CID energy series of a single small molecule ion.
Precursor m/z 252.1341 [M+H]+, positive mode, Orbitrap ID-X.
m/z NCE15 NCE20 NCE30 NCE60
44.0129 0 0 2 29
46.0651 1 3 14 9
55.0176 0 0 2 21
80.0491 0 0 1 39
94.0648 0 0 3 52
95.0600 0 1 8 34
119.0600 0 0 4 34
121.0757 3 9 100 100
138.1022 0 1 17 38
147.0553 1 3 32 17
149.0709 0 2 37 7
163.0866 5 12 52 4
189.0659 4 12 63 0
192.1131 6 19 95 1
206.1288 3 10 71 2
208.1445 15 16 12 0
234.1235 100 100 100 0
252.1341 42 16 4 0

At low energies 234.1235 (C12H16N3O2+) dominates the spectrum; 121.0757 (C7H9N2+) does so at high energies.
1. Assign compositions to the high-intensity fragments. 234.1235 C12H16N3O2+; 208.1445 C11H18N3O+; 206.1288 C11H16N3O+; 192.1131 C10H14N3O+; 189.0659 C10H9N2O2+; 163.0866 C9H11N2O+; 149.0709 C8H9N2O+; 147.0553 C8H7N2O+
2. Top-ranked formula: C12H17N3O3
3. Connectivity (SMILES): CCN1C(=O)CCC(C(=O)O)C1c1cnn(C)c1
4. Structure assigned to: 1-ethyl-2-(1-methyl-1H-pyrazol-4-yl)-6-oxopiperidine-3-carboxylic acid
